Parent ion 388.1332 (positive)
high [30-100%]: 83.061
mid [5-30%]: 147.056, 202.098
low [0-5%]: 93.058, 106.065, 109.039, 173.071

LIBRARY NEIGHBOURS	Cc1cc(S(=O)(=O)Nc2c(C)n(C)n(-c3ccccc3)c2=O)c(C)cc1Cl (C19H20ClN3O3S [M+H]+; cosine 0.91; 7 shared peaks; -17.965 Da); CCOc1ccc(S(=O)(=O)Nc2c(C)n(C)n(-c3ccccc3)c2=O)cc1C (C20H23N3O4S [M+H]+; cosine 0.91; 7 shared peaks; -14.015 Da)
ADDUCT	[M+H]+
NEUTRAL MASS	387.1253
FORMULA	C19H21N3O4S
SMILES	COc1ccc(S(=O)(=O)Nc2c(C)n(C)n(-c3ccccc3)c2=O)cc1C
INSTRUMENT	Bruker timsTOF Pro 2
COLLISION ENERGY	60 eV
CCS	191.3
